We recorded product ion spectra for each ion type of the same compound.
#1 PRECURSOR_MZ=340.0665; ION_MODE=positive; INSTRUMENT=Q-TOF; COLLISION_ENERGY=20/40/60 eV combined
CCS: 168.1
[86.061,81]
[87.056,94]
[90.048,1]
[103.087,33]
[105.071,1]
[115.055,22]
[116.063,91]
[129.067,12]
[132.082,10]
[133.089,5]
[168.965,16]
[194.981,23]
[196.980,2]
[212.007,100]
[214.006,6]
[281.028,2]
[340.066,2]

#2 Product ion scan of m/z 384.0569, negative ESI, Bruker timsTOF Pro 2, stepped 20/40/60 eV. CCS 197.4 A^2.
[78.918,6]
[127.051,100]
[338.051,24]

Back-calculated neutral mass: 339.0592 from 340.0665 as [M+H]+; 339.0587 from 384.0569 as [M+HCOO]-.
Q: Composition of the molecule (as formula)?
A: C14H18BrN3O2
Q: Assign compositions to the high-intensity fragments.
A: from the [M+HCOO]- precursor, 338.051 C14H17BrN3O2-; 127.051 C5H7N2O2-; 78.918 Br-
Q: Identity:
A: N-[2-({[(1R,2S)-2-(2-bromophenyl)cyclopropyl]carbamoyl}amino)ethyl]acetamide
Q: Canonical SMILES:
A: C1(c2ccccc2Br)CC1NC(=O)NCCNC(C)=O
